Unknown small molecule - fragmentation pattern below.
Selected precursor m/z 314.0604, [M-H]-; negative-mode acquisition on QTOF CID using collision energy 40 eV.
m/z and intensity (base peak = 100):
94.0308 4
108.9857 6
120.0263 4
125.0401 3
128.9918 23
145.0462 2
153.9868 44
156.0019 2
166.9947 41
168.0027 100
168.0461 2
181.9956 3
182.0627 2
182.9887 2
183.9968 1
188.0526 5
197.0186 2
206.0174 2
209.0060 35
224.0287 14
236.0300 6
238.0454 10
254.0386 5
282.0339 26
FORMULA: C14H15ClFNO4
SMILES: COC(=O)C(NC(=O)C1CCOC1)c1ccc(Cl)c(F)c1
